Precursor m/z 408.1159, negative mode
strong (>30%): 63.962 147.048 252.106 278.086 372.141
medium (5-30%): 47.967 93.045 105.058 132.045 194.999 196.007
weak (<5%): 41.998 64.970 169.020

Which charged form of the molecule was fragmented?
[M+Cl]-
Formula:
C19H23N3O3S
Best-matching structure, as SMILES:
O=C(Nc1cccnc1)Nc1cccc(CS(=O)(=O)C2CCCCC2)c1
MS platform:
Orbitrap ID-X, MSn scans merged into one pseudo-MS2
Collision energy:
NCE 20/30/40/60 merged
